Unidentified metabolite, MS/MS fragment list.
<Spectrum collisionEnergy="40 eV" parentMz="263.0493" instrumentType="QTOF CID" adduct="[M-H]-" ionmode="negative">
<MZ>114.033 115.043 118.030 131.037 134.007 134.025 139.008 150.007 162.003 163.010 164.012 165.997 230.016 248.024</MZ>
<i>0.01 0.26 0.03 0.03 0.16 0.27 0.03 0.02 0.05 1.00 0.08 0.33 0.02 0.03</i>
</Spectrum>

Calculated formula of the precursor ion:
C12H11N2O3S-
What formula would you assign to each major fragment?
248.024 C11H8N2O3S-; 165.997 C7H4NO2S-; 163.010 C8H5NOS-; 162.003 C8H4NOS-; 139.008 C6H5NOS-; 134.007 C7H4NS-
What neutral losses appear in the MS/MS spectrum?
CH3 (a methyl radical) to 248.024
What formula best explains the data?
C12H12N2O3S
What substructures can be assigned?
amide, benzene ring
SMILES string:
c1(NC(=O)c2cc(C)no2)cccc(S(C)=O)c1
